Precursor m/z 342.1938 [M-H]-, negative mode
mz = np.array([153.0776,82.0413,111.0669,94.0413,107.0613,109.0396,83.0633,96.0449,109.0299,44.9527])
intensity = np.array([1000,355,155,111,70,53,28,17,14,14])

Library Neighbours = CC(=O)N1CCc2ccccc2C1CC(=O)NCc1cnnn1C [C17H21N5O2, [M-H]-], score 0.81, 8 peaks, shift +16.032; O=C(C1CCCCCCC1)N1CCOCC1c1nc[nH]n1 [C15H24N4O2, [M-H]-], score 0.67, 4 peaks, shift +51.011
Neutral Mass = 343.2008
Formula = C18H25N5O2
Fragments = 153.0776 C6H9N4O-; 111.0669 C4H7N4-; 107.0613 C6H7N2-; 94.0413 C4H4N3-; 82.0413 C3H4N3-
Smiles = Cn1nncc1CNC(=O)CC1(O)CCCN(Cc2ccccc2)C1
Instrument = Bruker timsTOF Pro 2
Collision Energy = 40 eV
Ccs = 186.1
